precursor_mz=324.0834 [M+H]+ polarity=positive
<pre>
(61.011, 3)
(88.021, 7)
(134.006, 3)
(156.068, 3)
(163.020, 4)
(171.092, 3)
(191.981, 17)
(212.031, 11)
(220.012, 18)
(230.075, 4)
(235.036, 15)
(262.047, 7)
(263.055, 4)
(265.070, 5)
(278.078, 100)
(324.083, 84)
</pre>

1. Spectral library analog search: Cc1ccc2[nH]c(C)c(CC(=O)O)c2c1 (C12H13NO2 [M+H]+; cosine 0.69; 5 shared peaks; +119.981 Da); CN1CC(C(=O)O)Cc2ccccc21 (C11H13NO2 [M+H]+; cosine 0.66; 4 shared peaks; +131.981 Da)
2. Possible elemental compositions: C14H17N3O2S2 (-0.3 ppm), C13H13N3O7 (+2.4 ppm), C16H12F3NO3 (-2.5 ppm), C14H12ClF2N5 (+3.7 ppm), C16H18ClNO2S (+4.5 ppm); 38 CHNOPSFCl formulas within 5 ppm
3. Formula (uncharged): C14H17N3O2S2
4. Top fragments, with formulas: 278.078 C13H16N3S2+, 262.047 C12H12N3S2+, 235.036 C11H11N2S2+, 230.075 C12H12N3S+, 220.012 C10H8N2S2+, 191.981 C8H4N2S2+
5. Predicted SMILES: CSc1nc(N(C)CC(=O)O)c2c3c(sc2n1)CCCC3
6. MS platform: Orbitrap ID-X, MSn scans merged into one pseudo-MS2
7. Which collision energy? NCE 20/40/45/60 merged
